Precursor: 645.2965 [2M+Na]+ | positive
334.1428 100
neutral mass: 311.1533
formula: C16H22FNO4
fragments: 334.1428 C16H22FNNaO4+
instrument: Bruker timsTOF Pro 2
collision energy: 20 eV
ccs: 248.6
